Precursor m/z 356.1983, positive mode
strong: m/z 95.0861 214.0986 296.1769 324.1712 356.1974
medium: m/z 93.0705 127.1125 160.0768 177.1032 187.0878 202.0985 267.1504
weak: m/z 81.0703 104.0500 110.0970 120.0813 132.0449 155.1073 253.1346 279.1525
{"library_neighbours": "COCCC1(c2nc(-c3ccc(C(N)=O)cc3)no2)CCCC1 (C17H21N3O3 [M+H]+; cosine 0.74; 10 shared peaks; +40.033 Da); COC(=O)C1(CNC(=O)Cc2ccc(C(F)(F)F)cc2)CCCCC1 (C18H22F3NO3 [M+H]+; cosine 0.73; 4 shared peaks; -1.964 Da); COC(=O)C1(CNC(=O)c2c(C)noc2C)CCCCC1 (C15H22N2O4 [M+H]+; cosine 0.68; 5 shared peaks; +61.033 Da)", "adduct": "[M+H]+", "candidate_formulas": "C13H25N9OS (+2.1 ppm), C20H25N3O3 (+4.0 ppm), C13H30FN5OS2 (+9.7 ppm); 41 CHNOPSFCl formulas within 10 ppm", "formula": "C20H25N3O3", "smiles": "COCCC1(c2nc(-c3cccc(N4CCCC4=O)c3)no2)CCCC1", "name": "1-(3-{5-[1-(2-methoxyethyl)cyclopentyl]-1,2,4-oxadiazol-3-yl}phenyl)pyrrolidin-2-one", "instrument": "Bruker timsTOF Pro 2", "collision_energy": "20/40/60 eV combined"}
